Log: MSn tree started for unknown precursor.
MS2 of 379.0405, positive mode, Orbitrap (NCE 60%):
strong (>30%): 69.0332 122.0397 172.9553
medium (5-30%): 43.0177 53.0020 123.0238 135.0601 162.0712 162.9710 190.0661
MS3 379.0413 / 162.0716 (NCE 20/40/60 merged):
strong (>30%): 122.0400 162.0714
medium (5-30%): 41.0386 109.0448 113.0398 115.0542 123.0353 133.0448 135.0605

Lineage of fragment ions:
C18H14Cl2FN2O2+, minus C8H5Cl2NO2 gives C10H9FN+
Give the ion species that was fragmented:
[M+H]+
Predicted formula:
C18H13Cl2FN2O2
Assigned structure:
O=C(NCCc1coc(-c2ccc(F)cc2)n1)c1cccc(Cl)c1Cl
